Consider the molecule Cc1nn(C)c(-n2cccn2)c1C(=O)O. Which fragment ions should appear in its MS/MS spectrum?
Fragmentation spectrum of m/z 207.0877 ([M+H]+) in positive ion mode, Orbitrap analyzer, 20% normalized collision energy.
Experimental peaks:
95.060 32 C5H7N2+
119.060 42
120.068 22
122.071 55
135.079 93
163.098 316 C8H11N4+
189.077 999 C9H9N4O+
207.088 344 C9H11N4O2+
